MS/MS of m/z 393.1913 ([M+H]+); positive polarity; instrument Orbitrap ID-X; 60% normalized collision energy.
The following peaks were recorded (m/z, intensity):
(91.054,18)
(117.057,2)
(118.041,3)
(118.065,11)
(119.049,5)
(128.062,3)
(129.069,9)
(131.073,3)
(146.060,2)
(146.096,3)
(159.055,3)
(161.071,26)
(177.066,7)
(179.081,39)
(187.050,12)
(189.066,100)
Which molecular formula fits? C22H24N4O3. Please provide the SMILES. CN(Cc1ccc(C(=O)NC2CC2)cc1)C(=O)c1cccc(N2CCNC2=O)c1.
